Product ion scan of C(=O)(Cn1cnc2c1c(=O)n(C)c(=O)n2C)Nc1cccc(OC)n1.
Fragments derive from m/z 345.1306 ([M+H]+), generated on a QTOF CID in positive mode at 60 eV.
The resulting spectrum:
m/e: 79.0302 81.0458 93.0454 95.0376 105.0453 108.0446 108.0564 109.0406 120.0557 122.0487 122.0720 125.0716 135.0556 136.0516 137.0717 149.0822 150.0427 151.0511 165.0669 193.0725
Rel. Int.: 6 100 11 8 3 6 26 50 5 9 5 5 3 17 8 9 15 3 7 45
